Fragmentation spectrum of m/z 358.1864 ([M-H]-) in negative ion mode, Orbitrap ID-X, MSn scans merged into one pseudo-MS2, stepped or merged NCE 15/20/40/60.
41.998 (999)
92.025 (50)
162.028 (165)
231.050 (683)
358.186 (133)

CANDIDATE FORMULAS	C16H24F3N5O (+1.1 ppm), C10H29N7O5S (-3.9 ppm), C12H31FN5O2PS (+4.6 ppm); 23 CHNOPSFCl formulas within 5 ppm
FORMULA	C16H24F3N5O
FRAGMENTS	231.050 C8H6F3N4O-, 162.028 C5H3F3N3-, 92.025 C4H2N3-, 41.998 CNO-
SMILES	CC1(C)CCCN(C(=O)NCCNc2nccc(C(F)(F)F)n2)CC1
